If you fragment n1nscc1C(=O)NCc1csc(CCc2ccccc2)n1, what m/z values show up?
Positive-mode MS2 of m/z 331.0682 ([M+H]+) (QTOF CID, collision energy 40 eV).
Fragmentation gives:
70.9961 7
84.9752 7
91.0553 16 C7H7+
126.0256 8 C5H6N2S+
128.9836 6
132.0814 10
136.0221 13
154.9862 5
161.0428 11
168.0820 26
169.0021 7
169.0886 14
179.0283 17
187.0454 8 C11H9NS+
202.0691 100 C12H12NS+
217.0803 17 C12H13N2S+
Ion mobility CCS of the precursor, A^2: 170.5
